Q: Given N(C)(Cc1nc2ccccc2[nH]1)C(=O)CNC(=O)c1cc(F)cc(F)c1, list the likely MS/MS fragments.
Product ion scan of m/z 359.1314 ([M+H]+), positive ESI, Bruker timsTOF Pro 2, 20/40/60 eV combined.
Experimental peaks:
77.0389=31 "C6H5+", 104.0500=84,
113.0202=72 "C6H3F2+", 119.0609=256 "C7H7N2+",
131.0609=1000 "C8H7N2+", 141.0154=324 "C7H3F2O+",
162.1032=458, 170.0413=22 "C8H6F2NO+",
359.1320=456 "C18H17F2N4O2+"
Ion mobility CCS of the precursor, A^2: 181.1
